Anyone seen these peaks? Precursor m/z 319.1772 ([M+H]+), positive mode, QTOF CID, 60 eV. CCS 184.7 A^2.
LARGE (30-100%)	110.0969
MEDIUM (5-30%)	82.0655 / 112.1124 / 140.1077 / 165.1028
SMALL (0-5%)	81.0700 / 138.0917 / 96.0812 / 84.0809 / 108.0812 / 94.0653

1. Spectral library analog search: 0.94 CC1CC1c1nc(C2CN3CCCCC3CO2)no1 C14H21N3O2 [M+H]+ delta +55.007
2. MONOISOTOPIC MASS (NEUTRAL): 318.1692
3. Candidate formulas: C16H22N4O3 (+2.3 ppm), C14H24F2N4S (+3.0 ppm), C16H30O2S2 (+3.8 ppm), C12H26F3N2O2P (+4.8 ppm), C15H26O7 (+6.5 ppm); 24 CHNOPSFCl formulas within 10 ppm
4. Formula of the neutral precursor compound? C16H22N4O3
5. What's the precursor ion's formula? C16H23N4O3+
6. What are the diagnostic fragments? 84.0809 = tetrahydropyridinium (piperidine type)
7. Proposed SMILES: Cc1noc(C)c1Cc1nc(C2CN3CCCCC3CO2)no1
